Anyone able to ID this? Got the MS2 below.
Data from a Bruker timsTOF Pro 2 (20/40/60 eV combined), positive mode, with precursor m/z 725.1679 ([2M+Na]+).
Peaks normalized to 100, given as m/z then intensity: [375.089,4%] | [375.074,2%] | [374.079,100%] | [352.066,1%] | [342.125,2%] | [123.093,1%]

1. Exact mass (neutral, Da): 351.0889
2. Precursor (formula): C30H34N6NaO10S2+
3. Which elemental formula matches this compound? C15H17N3O5S
4. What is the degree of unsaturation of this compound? 9
5. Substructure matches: carboxylic acid; amide; aniline nitrogen; sulfonamide; benzene ring
6. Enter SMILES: CCn1cc(S(=O)(=O)N(C)c2ccc(C(N)=O)cc2)cc1C(=O)O
7. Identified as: 4-[(4-carbamoylphenyl)(methyl)sulfamoyl]-1-ethyl-1H-pyrrole-2-carboxylic acid
